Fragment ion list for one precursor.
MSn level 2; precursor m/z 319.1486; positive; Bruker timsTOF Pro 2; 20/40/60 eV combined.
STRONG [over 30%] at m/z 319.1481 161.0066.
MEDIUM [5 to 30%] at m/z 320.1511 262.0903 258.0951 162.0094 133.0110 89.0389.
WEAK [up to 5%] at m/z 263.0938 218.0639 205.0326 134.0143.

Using [M+H]+, the arithmetic 319.1486 - 1.0073 gives 318.1413 Da for M.
Accurate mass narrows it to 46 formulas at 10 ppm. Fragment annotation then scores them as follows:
C8H24FN6O2PS +3.2 ppm, 70%
C11H21F3N2O5 +3.4 ppm, 86%
C17H22N2O2S +3.5 ppm, 91%
C12H23ClN6S +6.2 ppm, 75%
The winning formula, C17H22N2O2S, shows a +3.5 ppm deviation and RDBE 8.
Subformula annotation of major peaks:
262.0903 C14H16NO2S+, loss of C3H7N
258.0951 C15H16NOS+, loss of C2H7NO
218.0639 C12H12NOS+, loss of C5H11NO
161.0066 C9H5OS+, loss of C8H18N2O
133.0110 C8H5S+, loss of C9H18N2O2
Answer: C17H22N2O2S, CC1CN(C(=O)c2csc3ccccc23)CC(C)N1CCO
